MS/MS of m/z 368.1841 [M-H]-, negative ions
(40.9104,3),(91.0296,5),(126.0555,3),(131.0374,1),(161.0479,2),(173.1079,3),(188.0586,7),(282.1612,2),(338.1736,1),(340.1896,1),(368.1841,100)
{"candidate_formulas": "C18H23N7O2 (+0.1 ppm), C14H28FN3O7 (+0.7 ppm), C13H26F3N7S (-2.4 ppm), C12H29Cl2N9 (-2.5 ppm); 25 CHNOPSFCl formulas within 5 ppm", "formula": "C18H23N7O2", "fragments": "173.1079 C11H13N2-", "groups": "amide; pyrrolidine", "smiles": "O=C(NCC12CCCC1CN(c1ccc3nnnn3n1)C2)C1=CCOCC1", "instrument": "Orbitrap ID-X", "collision_energy": "NCE 20%"}
